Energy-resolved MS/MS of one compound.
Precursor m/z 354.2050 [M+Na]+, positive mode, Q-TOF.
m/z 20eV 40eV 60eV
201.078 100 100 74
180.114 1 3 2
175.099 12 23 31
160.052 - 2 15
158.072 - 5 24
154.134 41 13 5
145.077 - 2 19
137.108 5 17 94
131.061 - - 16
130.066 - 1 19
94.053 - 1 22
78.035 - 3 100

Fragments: 201.078 C10H11FN2Na+; 154.134 C8H16N3+; 137.108 C8H13N2+
Formula: C18H26FN5
Smiles: C1CN(C)CCN1C(C)CNC(c1ccc(F)cc1)c1ncc[nH]1
